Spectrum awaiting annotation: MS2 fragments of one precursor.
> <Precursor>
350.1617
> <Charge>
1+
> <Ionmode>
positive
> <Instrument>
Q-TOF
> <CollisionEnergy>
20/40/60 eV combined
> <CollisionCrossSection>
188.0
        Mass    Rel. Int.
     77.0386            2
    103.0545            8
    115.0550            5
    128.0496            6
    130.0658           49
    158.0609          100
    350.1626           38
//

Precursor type [M+H]+; M(neutral) = 350.1617 - 1.0073 = 349.1544 Da.
55 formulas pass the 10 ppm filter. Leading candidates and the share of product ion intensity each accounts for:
C19H19N5O2 +1.6 ppm, 100%
C16H20FN5O3 -1.7 ppm, 100%
C14H20ClN9 +4.0 ppm, 100%
C18H23NO6 +5.4 ppm, 100%
Fragments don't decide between C19H19N5O2 and C14H20ClN9 here. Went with C19H19N5O2 (+1.6 ppm, RDBE 13).
Key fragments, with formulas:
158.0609 C10H8NO+, loss of C9H12N4O
130.0658 C9H8N+, loss of C10H12N4O2
128.0496 C9H6N+, loss of C10H14N4O2
Assign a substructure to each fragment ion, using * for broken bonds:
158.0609 *Cc1cc2ccccc2[nH]c1=O
The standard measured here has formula C19H19N5O2 and structure O=C(c1cnccn1)N1CCN(Cc2cc3ccccc3[nH]c2=O)CC1.
